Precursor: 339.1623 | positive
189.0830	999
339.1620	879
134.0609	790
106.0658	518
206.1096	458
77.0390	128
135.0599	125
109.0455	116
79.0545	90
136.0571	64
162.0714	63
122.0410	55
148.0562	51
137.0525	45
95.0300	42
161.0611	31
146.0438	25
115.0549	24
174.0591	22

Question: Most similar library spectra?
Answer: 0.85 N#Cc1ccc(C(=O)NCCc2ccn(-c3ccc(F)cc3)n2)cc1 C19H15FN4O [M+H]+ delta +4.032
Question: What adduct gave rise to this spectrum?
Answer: [M+H]+
Question: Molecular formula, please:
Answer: C19H19FN4O
Question: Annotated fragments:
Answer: 206.1096 C11H13FN3+, 189.0830 C11H10FN2+, 134.0609 C8H8NO+
Question: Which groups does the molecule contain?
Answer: amide, benzene ring, pyridine, pyrazole, aryl fluoride
Question: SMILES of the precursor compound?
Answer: Cc1ccc(CC(=O)NCCc2ccn(-c3ccc(F)cc3)n2)cn1
Question: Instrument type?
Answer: Bruker timsTOF Pro 2
Question: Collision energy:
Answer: 20/40/60 eV combined
Question: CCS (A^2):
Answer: 174.2
